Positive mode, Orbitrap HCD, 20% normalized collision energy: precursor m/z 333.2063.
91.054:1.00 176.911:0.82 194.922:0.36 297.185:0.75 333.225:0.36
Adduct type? [M+H-H2O]+. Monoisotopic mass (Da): 350.2093. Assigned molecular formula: C20H30O5. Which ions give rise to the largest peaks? 297.185 C20H25O2+; 91.054 C7H7+. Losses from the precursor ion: H4O2 (two waters) to 297.185. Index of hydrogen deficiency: 6. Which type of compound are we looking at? Prenol lipids / Diterpenoids. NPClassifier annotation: Terpenoids; Diterpenoids. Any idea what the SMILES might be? C1(O)C2CCC3C4(CO)C(O)CCC(C)(C)C4CC(O)C13C(=O)C2=C. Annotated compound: kamebakaurin.
